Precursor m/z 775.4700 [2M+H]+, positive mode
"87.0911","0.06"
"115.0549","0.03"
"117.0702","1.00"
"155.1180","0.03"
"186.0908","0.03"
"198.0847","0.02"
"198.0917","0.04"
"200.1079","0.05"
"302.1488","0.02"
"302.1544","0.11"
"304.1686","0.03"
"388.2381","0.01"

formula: C25H29N3O
smiles: O=C(CCCc1c[nH]c2ccccc12)N1CCN(CC=Cc2ccccc2)CC1
instrument: Bruker timsTOF Pro 2
collision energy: 60 eV
ccs: 287.4
